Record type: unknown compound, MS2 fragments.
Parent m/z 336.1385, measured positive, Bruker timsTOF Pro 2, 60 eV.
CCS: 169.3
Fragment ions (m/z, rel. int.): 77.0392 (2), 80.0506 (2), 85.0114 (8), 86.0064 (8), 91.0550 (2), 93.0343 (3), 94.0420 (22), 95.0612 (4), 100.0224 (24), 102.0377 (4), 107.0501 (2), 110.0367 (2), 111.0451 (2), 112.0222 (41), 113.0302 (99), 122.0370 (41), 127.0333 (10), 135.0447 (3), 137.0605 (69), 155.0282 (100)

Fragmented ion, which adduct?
[M+H]+
Elemental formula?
C16H21N3O3S
Write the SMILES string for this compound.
CCOc1ccc(CNC(=O)NCc2scnc2C)cc1OC
